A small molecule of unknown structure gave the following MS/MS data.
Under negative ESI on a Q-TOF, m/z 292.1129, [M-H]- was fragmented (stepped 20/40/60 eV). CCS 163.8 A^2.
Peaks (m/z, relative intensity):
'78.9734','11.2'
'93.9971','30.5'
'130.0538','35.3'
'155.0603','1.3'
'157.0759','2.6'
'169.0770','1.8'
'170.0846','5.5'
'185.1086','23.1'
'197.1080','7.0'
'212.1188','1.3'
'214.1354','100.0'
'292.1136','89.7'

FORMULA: C14H19N3O2S
SMILES: c1cccc2nc(CC3CCN(S(C)(=O)=O)CC3)[nH]c12
